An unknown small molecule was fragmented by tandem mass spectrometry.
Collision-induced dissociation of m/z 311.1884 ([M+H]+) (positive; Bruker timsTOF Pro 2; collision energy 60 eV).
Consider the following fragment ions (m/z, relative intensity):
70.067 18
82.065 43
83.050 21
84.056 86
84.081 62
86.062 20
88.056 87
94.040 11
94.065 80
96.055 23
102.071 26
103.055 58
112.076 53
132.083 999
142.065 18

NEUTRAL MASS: 310.1805
PRECURSOR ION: C15H24FN4O2+
FRAGMENTS: 132.083 C6H11FNO+; 88.056 C4H7FN+; 84.056 C3H6N3+
FORMULA: C15H23FN4O2
RDBE: 6
GROUPS: amide, alcohol, tertiary amine, pyrrolidine, pyrazole
SMILES: O=C(CN1CC(F)CC1CO)Nc1ccnn1C1CCCC1
